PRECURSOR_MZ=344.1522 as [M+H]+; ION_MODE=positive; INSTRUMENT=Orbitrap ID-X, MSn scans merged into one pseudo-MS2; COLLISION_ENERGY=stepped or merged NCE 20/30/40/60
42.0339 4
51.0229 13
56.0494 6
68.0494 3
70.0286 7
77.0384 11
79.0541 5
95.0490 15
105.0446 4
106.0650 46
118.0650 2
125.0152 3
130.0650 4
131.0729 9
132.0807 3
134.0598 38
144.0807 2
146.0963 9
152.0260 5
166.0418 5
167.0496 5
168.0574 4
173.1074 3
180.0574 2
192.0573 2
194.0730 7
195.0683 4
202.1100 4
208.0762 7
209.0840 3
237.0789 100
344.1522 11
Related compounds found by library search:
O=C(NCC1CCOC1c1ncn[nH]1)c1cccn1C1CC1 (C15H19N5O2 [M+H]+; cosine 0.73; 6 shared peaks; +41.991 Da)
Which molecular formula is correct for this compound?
C19H22ClN3O
Is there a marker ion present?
77.0384 = phenyl
What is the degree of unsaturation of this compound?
10
Which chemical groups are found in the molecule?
aniline nitrogen, urea, benzene ring, piperazine, aryl chloride
Annotation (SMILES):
Cc1ccc(N2CCN(C(=O)N(C)c3ccccc3)CC2)cc1Cl
